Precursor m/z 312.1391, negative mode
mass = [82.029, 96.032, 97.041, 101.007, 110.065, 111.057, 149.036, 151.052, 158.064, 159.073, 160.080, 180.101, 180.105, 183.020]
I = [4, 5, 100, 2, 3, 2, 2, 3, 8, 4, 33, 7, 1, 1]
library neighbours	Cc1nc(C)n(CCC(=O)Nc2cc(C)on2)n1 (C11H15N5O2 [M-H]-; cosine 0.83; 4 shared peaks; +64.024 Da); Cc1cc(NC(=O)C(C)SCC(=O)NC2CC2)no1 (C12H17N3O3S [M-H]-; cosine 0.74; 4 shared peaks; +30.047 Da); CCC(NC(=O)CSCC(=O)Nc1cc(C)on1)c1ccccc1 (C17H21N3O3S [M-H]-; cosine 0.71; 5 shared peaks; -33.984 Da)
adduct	[M-H]-
formula	C14H23N3O3S
precursor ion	C14H22N3O3S-
fragments	160.080 C7H14NOS-; 158.064 C7H12NOS-; 97.041 C4H5N2O-
name	N-(5-methyl-1,2-oxazol-3-yl)-2-({[(3-methylbutan-2-yl)carbamoyl]methyl}sulfanyl)propanamide
smiles	Cc1cc(NC(=O)C(C)SCC(=O)NC(C)C(C)C)no1
instrument	Bruker timsTOF Pro 2
collision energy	40 eV
ccs	176.0
